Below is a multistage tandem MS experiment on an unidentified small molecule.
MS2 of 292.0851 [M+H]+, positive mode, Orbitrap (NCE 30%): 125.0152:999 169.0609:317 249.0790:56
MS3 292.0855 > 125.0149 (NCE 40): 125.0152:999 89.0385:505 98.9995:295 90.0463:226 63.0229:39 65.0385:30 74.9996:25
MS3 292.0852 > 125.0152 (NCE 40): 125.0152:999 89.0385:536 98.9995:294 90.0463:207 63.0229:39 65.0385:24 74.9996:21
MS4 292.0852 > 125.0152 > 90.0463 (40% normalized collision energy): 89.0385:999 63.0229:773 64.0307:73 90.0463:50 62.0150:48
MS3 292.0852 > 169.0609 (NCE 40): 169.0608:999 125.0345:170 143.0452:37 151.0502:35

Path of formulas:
C14H15ClN3O2+ -(C7H9N3O2)-> C7H6Cl+ -(Cl)-> C7H6+
Q: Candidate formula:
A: C14H14ClN3O2
Q: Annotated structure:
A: O=C(NCc1ccc(Cl)cc1)c1cn2c(n1)COCC2
